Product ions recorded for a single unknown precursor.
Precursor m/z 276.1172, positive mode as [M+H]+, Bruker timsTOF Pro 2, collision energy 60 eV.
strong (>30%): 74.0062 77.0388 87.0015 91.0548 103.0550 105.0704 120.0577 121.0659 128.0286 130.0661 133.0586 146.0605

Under [M+H]+, neutral M equals 276.1172 - 1.0073 = 275.1099 Da.
Mass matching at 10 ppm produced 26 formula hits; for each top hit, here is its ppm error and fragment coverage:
C14H17N3OS +2.5 ppm, 89%
C12H19FNO3P +4.6 ppm, 83%
C7H14FN9S +8.1 ppm, 84%
Given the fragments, C14H17N3OS is the most plausible formula (+2.5 ppm; RDBE 8).
Proposed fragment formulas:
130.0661 C9H8N+, loss of C5H10N2OS
128.0286 C4H6N3S+, loss of C10H12O
121.0659 C8H9O+, loss of C6H9N3S
103.0550 C8H7+, loss of C6H11N3OS
91.0548 C7H7+, loss of C7H11N3OS; benzyl/tropylium
87.0015 C2H3N2S+, loss of C12H15NO
77.0388 C6H5+, loss of C8H13N3OS; phenyl
The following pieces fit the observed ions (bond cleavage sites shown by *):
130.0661 *c1ccc2c(c1)CN(*)CC2
121.0659 *c1ccc(OCC)cc1*
87.0015 *c1nsc(*)n1
Spectrum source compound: CCOc1ccc2c(c1)CN(c1nc(C)ns1)CC2, C14H17N3OS.
